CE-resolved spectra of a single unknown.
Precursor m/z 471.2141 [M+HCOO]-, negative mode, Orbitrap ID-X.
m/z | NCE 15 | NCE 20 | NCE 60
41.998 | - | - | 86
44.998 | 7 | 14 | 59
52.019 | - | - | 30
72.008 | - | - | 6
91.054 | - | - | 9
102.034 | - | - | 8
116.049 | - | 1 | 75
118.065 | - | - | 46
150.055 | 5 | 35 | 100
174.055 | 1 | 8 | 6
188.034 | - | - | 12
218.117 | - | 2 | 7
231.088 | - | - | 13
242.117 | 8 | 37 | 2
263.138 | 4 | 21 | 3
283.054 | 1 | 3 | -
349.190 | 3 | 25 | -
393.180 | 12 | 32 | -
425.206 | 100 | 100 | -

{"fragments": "188.034 C10H6NO3-; 150.055 C8H8NO2-; 118.065 C8H8N-; 116.049 C8H6N-; 52.019 C3H2N-; 44.998 CHO2-; 41.998 CNO-", "formula": "C24H30N2O5", "smiles": "COC(=O)C(Cc1ccccc1)NC(=O)C(CC(C)C)NC(=O)c1ccc(OC)cc1"}
